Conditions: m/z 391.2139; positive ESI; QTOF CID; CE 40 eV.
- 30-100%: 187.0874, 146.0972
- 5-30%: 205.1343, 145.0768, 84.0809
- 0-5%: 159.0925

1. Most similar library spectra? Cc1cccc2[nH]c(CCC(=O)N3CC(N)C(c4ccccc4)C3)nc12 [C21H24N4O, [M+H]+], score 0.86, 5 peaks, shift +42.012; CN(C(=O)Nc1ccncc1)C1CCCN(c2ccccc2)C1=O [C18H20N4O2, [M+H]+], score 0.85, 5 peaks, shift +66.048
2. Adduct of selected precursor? [M+H]+
3. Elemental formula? C23H26N4O2
4. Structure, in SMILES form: Cc1cccc2[nH]c(CCC(=O)N(C)C3CCCN(c4ccccc4)C3=O)nc12
